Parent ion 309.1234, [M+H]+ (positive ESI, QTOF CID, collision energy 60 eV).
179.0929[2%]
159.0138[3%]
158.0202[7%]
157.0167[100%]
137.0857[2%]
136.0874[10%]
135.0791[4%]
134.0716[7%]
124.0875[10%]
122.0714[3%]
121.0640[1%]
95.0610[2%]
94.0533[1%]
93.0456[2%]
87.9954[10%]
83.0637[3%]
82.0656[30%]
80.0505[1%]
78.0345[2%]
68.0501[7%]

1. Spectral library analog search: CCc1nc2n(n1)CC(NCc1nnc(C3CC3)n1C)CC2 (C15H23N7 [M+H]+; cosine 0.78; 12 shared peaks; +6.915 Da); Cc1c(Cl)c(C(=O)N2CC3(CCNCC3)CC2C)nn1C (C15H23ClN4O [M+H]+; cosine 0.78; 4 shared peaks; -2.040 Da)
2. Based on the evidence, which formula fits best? C13H17ClN6O
3. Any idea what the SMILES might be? Cc1c(Cl)c(C(=O)NCc2nnc(C3CC3)n2C)nn1C
4. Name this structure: 4-chloro-N-[(5-cyclopropyl-4-methyl-4H-1,2,4-triazol-3-yl)methyl]-1,5-dimethyl-1H-pyrazole-3-carboxamide
